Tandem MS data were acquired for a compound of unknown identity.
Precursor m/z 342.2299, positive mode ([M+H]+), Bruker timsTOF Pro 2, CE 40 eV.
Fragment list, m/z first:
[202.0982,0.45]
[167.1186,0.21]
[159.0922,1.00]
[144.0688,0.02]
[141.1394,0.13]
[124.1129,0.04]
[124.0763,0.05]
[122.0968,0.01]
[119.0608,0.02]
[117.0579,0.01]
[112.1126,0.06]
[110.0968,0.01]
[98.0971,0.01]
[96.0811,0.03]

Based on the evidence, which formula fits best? C19H27N5O
What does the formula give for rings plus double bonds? 9
What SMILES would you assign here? CN1CCC2(CCN(C(=O)NCCc3nn(C)c4ccccc34)C2)C1
Molecule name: 7-methyl-N-[2-(1-methyl-1H-indazol-3-yl)ethyl]-2,7-diazaspiro[4.4]nonane-2-carboxamide
